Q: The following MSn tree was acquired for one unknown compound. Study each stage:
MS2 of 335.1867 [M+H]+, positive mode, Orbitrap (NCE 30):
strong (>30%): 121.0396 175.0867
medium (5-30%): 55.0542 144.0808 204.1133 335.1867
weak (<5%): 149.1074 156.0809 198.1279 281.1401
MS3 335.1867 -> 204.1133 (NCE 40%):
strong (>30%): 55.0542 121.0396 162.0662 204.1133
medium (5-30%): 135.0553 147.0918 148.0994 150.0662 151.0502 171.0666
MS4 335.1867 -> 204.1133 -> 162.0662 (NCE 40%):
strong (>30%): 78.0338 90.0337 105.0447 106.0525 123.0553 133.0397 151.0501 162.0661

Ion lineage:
C20H23N4O+ -(C9H9N)-> C11H14N3O+ -(C3H6)-> C8H8N3O+
Question: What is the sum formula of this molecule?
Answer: C20H22N4O
Question: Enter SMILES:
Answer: O=C(NCCc1c[nH]c2ccccc12)c1ccc(NCC2CC2)nc1
